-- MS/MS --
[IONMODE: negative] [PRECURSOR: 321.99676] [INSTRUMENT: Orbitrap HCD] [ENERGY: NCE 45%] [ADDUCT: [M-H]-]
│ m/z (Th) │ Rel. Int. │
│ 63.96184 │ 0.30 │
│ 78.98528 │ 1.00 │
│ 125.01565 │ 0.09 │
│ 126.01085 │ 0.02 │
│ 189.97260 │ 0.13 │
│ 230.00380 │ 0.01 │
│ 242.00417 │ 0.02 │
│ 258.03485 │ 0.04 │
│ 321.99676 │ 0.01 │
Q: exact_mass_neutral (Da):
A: 323.0053
Q: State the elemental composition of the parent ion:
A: C11H13ClNO4S2-
Q: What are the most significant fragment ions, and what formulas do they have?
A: 189.97260 C6H5ClNO2S-, 78.98528 CH3O2S-, 63.96184 O2S-
Q: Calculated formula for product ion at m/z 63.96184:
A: O2S-
Q: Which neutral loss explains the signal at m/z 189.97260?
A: C5H8O2S
Q: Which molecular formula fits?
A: C11H14ClNO4S2
Q: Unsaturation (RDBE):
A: 5
Q: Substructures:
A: sulfonamide, benzene ring, aryl chloride
Q: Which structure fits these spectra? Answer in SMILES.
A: O=S(=O)(NC1(C)CCS(=O)(=O)C1)c1ccc(Cl)cc1
